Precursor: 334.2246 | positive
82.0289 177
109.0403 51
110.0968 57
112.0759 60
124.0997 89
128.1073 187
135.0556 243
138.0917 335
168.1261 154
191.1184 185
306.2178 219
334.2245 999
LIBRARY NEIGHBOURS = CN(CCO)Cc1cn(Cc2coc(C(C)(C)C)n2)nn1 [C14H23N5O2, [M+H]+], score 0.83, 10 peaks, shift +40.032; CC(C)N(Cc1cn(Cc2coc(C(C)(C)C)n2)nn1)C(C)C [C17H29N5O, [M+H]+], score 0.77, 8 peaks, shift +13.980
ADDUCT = [M+H]+
NEUTRAL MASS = 333.2165
FORMULA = C17H27N5O2
PRECURSOR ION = C17H28N5O2+
FRAGMENTS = 138.0917 C8H12NO+; 128.1073 C7H14NO+; 82.0289 C4H4NO+
SMILES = CC1CN(Cc2cn(Cc3coc(C(C)(C)C)n3)nn2)CC(C)O1
NAME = (2R,6S)-4-({1-[(2-tert-butyl-1,3-oxazol-4-yl)methyl]-1H-1,2,3-triazol-4-yl}methyl)-2,6-dimethylmorpholine
INSTRUMENT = Bruker timsTOF Pro 2
COLLISION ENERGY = 20/40/60 eV combined
CCS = 191.8
